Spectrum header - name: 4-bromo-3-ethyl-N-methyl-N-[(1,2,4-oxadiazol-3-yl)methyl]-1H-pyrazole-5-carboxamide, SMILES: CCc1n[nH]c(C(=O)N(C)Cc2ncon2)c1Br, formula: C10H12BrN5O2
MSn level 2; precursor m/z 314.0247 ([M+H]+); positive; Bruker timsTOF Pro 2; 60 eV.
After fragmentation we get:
S [above 30% of base peak]: 200.9667 | M [5-30%]: 157.9480,185.9437,105.9293,130.9131,92.9341,144.9405,117.9290,79.0298,79.0191 | W [below 5%]: 118.9501,145.9598
Ion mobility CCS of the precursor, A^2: 156.7
